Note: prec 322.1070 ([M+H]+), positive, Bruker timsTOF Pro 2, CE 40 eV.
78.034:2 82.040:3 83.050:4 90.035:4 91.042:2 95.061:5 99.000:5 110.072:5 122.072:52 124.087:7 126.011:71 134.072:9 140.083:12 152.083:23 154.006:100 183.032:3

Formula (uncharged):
C14H16ClN5O2
To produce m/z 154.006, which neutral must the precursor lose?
C7H12N4O
Canonical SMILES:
Cc1c(Cl)cncc1C(=O)NCC1CCOC1c1ncn[nH]1
